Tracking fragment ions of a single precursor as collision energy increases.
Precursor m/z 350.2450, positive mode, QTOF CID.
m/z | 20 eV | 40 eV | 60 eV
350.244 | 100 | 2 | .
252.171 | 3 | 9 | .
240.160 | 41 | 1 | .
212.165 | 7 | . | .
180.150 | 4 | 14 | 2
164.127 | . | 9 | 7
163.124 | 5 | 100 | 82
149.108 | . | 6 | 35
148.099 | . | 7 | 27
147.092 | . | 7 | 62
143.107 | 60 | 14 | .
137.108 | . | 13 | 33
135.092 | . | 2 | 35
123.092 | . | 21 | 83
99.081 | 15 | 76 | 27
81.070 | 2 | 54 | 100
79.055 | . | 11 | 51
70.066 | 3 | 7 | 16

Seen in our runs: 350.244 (C19H32N3O3+) tops the low-energy scan, 81.070 (C6H9+) tops the high-energy scan.
ADDUCT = [M+H]+
FRAGMENTS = 240.160 C13H22NO3+, 180.150 C10H18N3+, 163.124 C10H15N2+, 149.108 C9H13N2+, 147.092 C9H11N2+, 143.107 C8H15O2+, 137.108 C8H13N2+, 135.092 C8H11N2+
FORMULA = C19H31N3O3
SMILES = Cc1nn(C)c(C)c1C1CCCN1C(=O)C(C)OCC1CCCCO1
